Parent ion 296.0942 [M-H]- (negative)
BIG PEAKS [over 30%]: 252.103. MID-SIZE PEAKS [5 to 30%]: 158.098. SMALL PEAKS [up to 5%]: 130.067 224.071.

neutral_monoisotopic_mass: 297.1001
So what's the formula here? C17H15NO4
What's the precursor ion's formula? C17H14NO4-
What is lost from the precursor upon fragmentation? CO2 (carbon dioxide) to 252.103
Structure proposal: C1CC2(C1)CN(C(=O)c1cc(C(=O)O)co1)c1ccccc12
Instrument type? Bruker timsTOF Pro 2
Which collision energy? 20 eV
CCS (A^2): 181.3
